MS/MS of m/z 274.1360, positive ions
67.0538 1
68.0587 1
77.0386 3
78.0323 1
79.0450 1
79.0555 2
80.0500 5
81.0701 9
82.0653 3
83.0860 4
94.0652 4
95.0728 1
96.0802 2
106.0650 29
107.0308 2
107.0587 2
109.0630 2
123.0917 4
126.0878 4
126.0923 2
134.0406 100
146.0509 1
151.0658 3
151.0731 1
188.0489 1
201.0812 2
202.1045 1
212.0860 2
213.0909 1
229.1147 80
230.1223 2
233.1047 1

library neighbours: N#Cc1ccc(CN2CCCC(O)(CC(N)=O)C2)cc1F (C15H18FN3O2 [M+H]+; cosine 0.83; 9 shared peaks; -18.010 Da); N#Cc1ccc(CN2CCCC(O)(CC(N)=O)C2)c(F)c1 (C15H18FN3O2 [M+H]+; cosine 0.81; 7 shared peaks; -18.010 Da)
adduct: [M+H-H2O]+
formula: C15H18FN3O2
fragments: 229.1147 C14H14FN2+; 134.0406 C8H5FN+; 123.0917 C7H11N2+; 106.0650 C7H8N+; 94.0652 C6H8N+; 83.0860 C6H11+; 81.0701 C6H9+; 80.0500 C5H6N+
smiles: O=C(N)CC1(O)CCCN(Cc2cc(F)ccc2C#N)C1
instrument: Bruker timsTOF Pro 2
collision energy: 40 eV
ccs: 158.4
